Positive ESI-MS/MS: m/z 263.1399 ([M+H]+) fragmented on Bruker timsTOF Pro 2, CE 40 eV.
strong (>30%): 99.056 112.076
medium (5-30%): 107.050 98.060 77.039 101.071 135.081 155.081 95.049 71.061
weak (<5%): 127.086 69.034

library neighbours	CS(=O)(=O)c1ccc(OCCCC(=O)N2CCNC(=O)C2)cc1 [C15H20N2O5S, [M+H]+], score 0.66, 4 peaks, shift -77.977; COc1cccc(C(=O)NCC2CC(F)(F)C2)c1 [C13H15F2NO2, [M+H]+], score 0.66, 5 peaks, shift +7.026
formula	C14H18N2O3
fragments	112.076 C6H10NO+, 107.050 C7H7O+, 99.056 C4H7N2O+
diagnostic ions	77.039 = phenyl
rdbe	7
smiles	C(=O)(C(CC)Oc1ccccc1)N1CCNC(=O)C1
